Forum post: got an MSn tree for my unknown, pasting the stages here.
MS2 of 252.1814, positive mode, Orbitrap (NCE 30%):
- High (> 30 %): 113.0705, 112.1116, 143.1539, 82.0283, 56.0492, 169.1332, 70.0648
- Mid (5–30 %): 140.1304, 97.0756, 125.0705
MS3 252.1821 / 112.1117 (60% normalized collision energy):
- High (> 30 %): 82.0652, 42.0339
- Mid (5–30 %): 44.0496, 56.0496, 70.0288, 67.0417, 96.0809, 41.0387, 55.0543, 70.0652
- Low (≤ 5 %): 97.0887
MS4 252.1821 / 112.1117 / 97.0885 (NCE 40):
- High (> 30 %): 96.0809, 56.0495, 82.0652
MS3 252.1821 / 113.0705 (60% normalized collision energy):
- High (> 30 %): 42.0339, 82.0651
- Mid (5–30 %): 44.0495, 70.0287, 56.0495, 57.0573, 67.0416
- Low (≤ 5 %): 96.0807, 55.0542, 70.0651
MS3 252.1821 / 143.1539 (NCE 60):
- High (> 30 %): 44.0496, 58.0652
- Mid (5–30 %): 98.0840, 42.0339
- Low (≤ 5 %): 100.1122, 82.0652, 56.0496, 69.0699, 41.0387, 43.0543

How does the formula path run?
C12H22N5O+, minus C5H8N4O gives C7H14N+, minus CH3 gives C6H11N+
C12H22N5O+, minus C7H13N3 gives C5H9N2O+
C12H22N5O+, minus C4H3N3O gives C8H19N2+
ADDUCT: [M+H]+
FORMULA: C12H21N5O
SMILES: CC(C)C1CN(C)CCN1C(=O)c1cnnn1C
